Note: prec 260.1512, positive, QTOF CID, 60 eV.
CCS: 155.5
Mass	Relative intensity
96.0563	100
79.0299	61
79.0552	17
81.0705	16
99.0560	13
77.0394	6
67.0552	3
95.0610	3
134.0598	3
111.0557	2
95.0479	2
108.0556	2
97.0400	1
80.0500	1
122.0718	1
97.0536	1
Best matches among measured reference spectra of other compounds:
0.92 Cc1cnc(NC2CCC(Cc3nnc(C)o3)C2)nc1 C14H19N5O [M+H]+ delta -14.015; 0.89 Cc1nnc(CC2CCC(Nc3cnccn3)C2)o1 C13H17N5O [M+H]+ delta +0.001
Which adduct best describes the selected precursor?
[M+H]+
Possible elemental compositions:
C13H17N5O (+2.4 ppm), C11H22N3O2P (-4.0 ppm), C13H25NS2 (+4.2 ppm), C7H19F2N5O3 (-6.5 ppm); 8 CHNOPSFCl formulas within 10 ppm
Which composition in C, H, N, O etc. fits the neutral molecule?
C13H17N5O
What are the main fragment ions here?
99.0560 C4H7N2O+, 96.0563 C4H6N3+, 95.0610 C5H7N2+, 81.0705 C6H9+, 79.0552 C6H7+, 79.0299 C4H3N2+, 77.0394 C6H5+, 67.0552 C5H7+
Write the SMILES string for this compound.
Cc1nnc(CC2CCC(Nc3ncccn3)C2)o1
